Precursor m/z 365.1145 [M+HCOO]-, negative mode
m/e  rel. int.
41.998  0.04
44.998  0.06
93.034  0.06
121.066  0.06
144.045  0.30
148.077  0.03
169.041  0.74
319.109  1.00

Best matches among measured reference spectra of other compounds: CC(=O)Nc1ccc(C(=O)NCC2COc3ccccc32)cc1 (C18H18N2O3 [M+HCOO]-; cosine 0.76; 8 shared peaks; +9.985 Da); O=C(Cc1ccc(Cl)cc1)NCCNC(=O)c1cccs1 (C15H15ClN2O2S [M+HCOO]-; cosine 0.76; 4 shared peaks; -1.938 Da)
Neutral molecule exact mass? 320.1161
Give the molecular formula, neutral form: C19H16N2O3
Give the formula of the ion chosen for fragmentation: C20H17N2O5-
For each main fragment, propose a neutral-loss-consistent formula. 319.109 C19H15N2O3-; 169.041 C10H5N2O-; 144.045 C9H6NO-
Name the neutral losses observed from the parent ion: CH2O2 (formic acid from the adduct) to 319.109
Class-specific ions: 41.998 = cyanate
SMILES: O1c2ccccc2C(NC(=O)c2c[nH]c(=O)c3ccccc23)C1C
MS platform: Orbitrap ID-X
Energy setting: stepped or merged NCE 15/20/60
